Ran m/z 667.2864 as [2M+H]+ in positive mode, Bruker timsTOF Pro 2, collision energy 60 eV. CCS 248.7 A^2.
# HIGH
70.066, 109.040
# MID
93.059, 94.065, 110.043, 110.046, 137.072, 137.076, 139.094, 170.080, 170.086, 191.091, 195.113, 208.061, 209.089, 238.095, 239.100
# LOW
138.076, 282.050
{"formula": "C13H18F3N5O2", "fragments": "70.066 C4H8N+", "diagnostic_ions": "70.066 = pyrrolinium (proline/pyrrolidine immonium)", "smiles": "CC1C(C(F)(F)F)OCCN1C(=O)c1cn(C2CCNC2)nn1", "name": "rac-(2R,3R)-3-methyl-4-[1-(pyrrolidin-3-yl)-1H-1,2,3-triazole-4-carbonyl]-2-(trifluoromethyl)morpholine"}
